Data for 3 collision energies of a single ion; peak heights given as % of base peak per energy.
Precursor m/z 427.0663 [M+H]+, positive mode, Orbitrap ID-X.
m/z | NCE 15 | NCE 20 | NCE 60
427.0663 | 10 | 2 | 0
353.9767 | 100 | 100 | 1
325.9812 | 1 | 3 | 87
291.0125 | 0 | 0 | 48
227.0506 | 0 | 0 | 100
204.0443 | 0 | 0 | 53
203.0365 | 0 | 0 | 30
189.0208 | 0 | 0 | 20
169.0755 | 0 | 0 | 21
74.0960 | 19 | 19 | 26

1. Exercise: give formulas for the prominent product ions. 353.9767 C13H9ClN3O3S2+, 325.9812 C12H9ClN3O2S2+, 74.0960 C4H12N+
2. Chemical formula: C17H19ClN4O3S2
3. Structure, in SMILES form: CCN(CC)C(=O)CSc1ncc2c(n1)-c1cc(Cl)ccc1N(C)S2(=O)=O
